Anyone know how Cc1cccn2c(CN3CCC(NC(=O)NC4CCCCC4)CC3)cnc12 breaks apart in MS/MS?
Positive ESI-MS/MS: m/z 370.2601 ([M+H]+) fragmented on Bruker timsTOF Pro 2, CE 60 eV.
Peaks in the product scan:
145.0766 | 100 "C9H9N2+"
143.0609 | 3 "C9H7N2+"
133.0764 | 16 "C8H9N2+"
92.0500 | 6 "C6H6N+"
70.0657 | 4 "C4H8N+"
Ion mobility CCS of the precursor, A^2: 204.7
